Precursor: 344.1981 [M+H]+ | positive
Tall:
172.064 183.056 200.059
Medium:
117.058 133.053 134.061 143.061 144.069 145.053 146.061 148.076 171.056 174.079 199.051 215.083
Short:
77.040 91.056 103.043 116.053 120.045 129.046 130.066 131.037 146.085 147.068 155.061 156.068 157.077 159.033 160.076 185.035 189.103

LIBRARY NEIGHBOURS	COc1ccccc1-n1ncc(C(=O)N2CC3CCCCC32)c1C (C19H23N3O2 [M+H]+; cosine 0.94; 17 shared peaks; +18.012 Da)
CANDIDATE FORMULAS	C16H32ClF2NS (-1.1 ppm), C12H25N9OS (+1.6 ppm), C19H25N3O3 (+3.6 ppm), C16H29N3O3S (-6.2 ppm), C16H27ClFN5 (-9.0 ppm); 39 CHNOPSFCl formulas within 10 ppm
FORMULA	C19H25N3O3
RDBE	9
SMILES	c1cccc(OC)c1-n1ncc(C(=O)NC(CO)C2CCCC2)c1C
NAME	N-(1-cyclopentyl-2-hydroxyethyl)-1-(2-methoxyphenyl)-5-methyl-1H-pyrazole-4-carboxamide
INSTRUMENT	Bruker timsTOF Pro 2
COLLISION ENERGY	60 eV
CCS	189.3
